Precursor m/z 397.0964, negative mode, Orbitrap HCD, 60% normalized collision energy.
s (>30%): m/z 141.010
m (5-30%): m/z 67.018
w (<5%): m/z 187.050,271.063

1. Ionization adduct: [M-H]-
2. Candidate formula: C21H19ClN2O4
3. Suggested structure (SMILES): O=C(COc1ccc(Cl)cc1C)Nc1cc(NC(=O)c2ccco2)ccc1C
4. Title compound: N-(3-{[(4-chloro-2-methylphenoxy)acetyl]amino}-4-methylphenyl)-2-furamide
